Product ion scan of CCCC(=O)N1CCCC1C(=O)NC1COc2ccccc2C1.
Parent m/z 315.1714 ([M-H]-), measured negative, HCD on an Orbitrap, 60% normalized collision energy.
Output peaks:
41.998:9[CNO-] 85.040:6 93.034:14[C6H5O-] 113.071:100[C5H9N2O-] 119.049:11[C8H7O-] 139.087:33[C7H11N2O-]
